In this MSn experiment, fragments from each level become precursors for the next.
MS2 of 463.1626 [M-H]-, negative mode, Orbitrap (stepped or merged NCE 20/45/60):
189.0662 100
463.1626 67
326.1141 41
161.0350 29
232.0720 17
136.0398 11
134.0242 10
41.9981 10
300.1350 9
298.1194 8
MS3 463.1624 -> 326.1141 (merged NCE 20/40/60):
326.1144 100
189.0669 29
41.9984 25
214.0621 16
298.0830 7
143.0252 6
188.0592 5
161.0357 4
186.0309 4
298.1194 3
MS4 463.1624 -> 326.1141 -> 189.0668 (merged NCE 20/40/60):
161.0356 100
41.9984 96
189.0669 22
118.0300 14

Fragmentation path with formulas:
C24H23N4O6- -(C7H7NO2)-> C17H16N3O4- -(C7H7NO2)-> C10H9N2O2-
Question: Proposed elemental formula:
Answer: C24H24N4O6
Question: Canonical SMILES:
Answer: CCn1c(=O)[nH]c2cc(C(=O)N3CCC(C(=O)Nc4ccc5c(c4)OCO5)CC3)ccc2c1=O
